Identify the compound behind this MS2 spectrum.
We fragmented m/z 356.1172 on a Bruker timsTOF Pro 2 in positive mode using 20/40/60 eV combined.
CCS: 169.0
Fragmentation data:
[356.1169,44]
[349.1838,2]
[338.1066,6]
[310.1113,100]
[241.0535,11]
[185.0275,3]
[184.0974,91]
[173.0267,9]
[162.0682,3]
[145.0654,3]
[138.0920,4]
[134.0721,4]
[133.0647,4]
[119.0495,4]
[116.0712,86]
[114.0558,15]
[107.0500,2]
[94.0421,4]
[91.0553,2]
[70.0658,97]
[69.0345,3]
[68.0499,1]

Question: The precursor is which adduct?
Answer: [M+H]+
Question: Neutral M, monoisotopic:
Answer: 355.1090
Question: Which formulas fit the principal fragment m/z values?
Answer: 338.1066 C16H20NO5S+; 310.1113 C15H20NO4S+; 241.0535 C11H13O4S+; 184.0974 C9H14NO3+; 173.0267 C7H9O3S+; 116.0712 C5H10NO2+; 114.0558 C5H8NO2+; 70.0658 C4H8N+
Question: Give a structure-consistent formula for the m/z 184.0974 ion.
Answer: C9H14NO3+
Question: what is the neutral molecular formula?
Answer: C16H21NO6S
Question: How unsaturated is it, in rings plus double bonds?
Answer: 7
Question: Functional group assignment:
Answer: carboxylic acid; amide; benzene ring; pyrrolidine
Question: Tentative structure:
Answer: CS(=O)(=O)c1ccc(OCCCC(=O)N2CCCC2C(=O)O)cc1
